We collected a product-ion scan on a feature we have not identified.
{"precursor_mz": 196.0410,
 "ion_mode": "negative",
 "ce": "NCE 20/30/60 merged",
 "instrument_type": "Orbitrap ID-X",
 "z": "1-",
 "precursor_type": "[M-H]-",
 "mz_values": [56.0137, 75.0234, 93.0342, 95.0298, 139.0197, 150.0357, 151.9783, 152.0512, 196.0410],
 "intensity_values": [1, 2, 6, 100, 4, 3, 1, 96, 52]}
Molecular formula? C9H8FNO3. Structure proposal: O=C(O)CNC(=O)c1ccc(F)cc1. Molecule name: p-Fluorohippuric acid.
